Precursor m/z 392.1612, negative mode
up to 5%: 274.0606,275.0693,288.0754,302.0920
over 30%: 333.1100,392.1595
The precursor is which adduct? [M-H]-
Formula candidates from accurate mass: C22H23N3O4 (-1.0 ppm), C17H32ClN3OS2 (+2.4 ppm), C15H25F6N3S (+2.9 ppm), C23H19N7 (-4.4 ppm); 46 CHNOPSFCl formulas within 5 ppm
Neutral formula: C22H23N3O4
Index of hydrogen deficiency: 13
Can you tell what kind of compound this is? Benzodiazines
Which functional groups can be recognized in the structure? methoxy, aniline nitrogen, benzene ring, pyrimidine, alkyne
Give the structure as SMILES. C#Cc1cccc(Nc2ncnc3cc(OCCOC)c(OCCOC)cc23)c1
Compound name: Erlotinib
MS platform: Orbitrap ID-X
CE: 20% (normalized)
